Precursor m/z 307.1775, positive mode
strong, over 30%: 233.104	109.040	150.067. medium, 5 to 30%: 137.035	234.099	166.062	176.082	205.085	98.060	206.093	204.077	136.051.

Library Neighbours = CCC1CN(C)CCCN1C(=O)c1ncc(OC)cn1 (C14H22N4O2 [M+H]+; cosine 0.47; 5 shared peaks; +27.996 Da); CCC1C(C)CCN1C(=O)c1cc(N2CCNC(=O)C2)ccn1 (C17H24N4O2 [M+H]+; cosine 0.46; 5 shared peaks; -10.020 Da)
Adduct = [M+H]+
Formula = C15H22N4O3
Smiles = COc1cc(C(=O)NCC2CC(=O)N(C(C)(C)C)C2)ncn1
Name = N-[(1-tert-butyl-5-oxopyrrolidin-3-yl)methyl]-6-methoxypyrimidine-4-carboxamide
Instrument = Bruker timsTOF Pro 2
Collision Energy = 40 eV
Ccs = 168.2
